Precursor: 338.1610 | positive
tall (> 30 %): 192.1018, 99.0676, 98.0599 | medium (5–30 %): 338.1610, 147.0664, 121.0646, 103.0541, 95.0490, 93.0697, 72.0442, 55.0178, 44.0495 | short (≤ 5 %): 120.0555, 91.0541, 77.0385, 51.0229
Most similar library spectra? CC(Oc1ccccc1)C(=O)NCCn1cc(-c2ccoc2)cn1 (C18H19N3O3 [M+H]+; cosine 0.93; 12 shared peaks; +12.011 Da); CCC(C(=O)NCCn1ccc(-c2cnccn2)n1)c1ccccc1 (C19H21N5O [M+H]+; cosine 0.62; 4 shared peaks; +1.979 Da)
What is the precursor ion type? [M+H]+
Neutral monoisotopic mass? 337.1539
What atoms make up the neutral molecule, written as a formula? C18H19N5O2
Deduced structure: CC(Oc1ccccc1)C(=O)NCCn1ccnc1-c1cnccn1
Which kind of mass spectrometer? Orbitrap ID-X, MSn scans merged into one pseudo-MS2
Collision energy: stepped or merged NCE 20/30/40/60
